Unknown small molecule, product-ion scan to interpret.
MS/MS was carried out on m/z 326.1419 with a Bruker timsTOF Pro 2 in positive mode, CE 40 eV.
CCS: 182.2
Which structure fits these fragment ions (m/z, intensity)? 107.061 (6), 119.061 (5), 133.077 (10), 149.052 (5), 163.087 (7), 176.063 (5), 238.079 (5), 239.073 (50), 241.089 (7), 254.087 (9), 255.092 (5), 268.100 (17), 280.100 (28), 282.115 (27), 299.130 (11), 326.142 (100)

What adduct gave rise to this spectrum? [M+H]+. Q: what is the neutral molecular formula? C17H16FN5O. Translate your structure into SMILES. Fc1ccc2ncnc(Nc3ccc(N4CCOCC4)nc3)c2c1. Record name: 6-fluoro-N-[6-(morpholin-4-yl)pyridin-3-yl]quinazolin-4-amine.
